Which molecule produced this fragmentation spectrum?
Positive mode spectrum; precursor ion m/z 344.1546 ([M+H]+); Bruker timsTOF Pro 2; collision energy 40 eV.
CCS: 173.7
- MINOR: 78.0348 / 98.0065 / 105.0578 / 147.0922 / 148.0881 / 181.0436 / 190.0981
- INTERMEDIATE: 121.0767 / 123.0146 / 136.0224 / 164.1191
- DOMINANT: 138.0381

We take [M+H]+, so the intact neutral weighs 344.1546 - 1.0073 = 343.1473 Da.
Candidates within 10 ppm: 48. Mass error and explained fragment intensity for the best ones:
C17H21N5OS +1.9 ppm, 100%
C13H21N5O6 -5.4 ppm, 100%
C14H25N5OS2 -8.0 ppm, 100%
Fragments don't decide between C17H21N5OS and C13H21N5O6 here. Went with C17H21N5OS (+1.9 ppm, RDBE 10).
Given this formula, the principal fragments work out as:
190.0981 C10H12N3O+, loss of C7H10N2S
164.1191 C9H14N3+, loss of C8H8N2OS
147.0922 C9H11N2+, loss of C8H11N3OS
138.0381 C7H8NS+, loss of C10H14N4O
136.0224 C7H6NS+, loss of C10H16N4O
123.0146 C6H5NS+, loss of C11H17N4O
121.0767 C7H9N2+, loss of C10H13N3OS
Cleavage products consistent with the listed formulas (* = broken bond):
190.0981 *C(=O)N1CCN(c2ccccn2)CC1
164.1191 *N1CCN(c2ccccn2)CC1
147.0922 *CCN(CC*)c1ccccn1
138.0381 *C(c1nccs1)C1CC1
These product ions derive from O=C(NC(c1nccs1)C1CC1)N1CCN(c2ccccn2)CC1, molecular formula C17H21N5OS.
